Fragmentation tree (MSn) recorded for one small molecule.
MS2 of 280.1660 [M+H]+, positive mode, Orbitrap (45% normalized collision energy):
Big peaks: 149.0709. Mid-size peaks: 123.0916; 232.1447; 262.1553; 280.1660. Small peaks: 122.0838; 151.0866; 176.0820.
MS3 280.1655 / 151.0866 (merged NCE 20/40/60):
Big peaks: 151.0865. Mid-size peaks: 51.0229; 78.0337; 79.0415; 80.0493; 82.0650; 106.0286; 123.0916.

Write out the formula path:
C14H22N3O3+, minus C6H11NO2 gives C8H11N2O+
{"formula": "C14H21N3O3", "smiles": "CN(C)c1ccc(C(=O)NCC2(O)CCOCC2)cn1"}
